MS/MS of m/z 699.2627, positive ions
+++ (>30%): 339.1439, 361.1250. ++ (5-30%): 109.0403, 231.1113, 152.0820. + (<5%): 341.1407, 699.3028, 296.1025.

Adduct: [2M+Na]+
Neutral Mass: 338.1354
Formula: C16H17F3N4O
Smiles: Cc1ncc(C(=O)N2CCN(c3cccc(C(F)(F)F)c3)CC2)[nH]1
Instrument: Bruker timsTOF Pro 2
Collision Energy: stepped 20/40/60 eV
Ccs: 260.8
